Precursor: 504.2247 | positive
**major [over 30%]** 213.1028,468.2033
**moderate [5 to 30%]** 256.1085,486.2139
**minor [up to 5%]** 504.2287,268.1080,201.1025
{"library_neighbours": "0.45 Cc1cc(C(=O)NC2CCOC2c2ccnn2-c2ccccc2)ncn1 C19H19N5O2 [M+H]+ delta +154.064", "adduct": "[M+H]+", "neutral_mass": "503.2169", "formula": "C27H29N5O5", "neutral_losses": "H4O2 (two waters) to 468.2033", "class": "Diazanaphthalenes / Benzodiazines", "smiles": "CC(C)C1(O)NC(=O)C(CC2(O)c3ccccc3N3C(=O)C(C)(C)NC32)n2c1nc1ccccc1c2=O", "name": "Scequinadoline I", "reported_from": "Pseudallescheria boydii", "instrument": "Orbitrap ID-X", "collision_energy": "NCE 15%"}
